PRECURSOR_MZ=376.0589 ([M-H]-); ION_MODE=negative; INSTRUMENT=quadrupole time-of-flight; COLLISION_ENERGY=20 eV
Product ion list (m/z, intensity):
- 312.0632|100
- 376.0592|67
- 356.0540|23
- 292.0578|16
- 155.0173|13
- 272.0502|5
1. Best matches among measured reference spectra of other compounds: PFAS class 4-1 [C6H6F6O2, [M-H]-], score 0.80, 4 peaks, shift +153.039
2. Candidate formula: C14H14F3N3O4S
3. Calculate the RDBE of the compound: 8
4. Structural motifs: carboxylic acid; sulfonamide; benzene ring; pyrazole; trifluoromethyl
5. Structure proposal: Cc1cc(S(=O)(=O)Nc2cc(C)n(CC(F)(F)F)n2)ccc1C(=O)O
